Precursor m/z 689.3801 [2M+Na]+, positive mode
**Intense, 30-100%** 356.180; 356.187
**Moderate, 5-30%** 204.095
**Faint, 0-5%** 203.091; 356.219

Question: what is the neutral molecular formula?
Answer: C17H24FN5O
Question: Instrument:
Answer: Bruker timsTOF Pro 2
Question: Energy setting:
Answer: stepped 20/40/60 eV
Question: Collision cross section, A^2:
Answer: 255.3
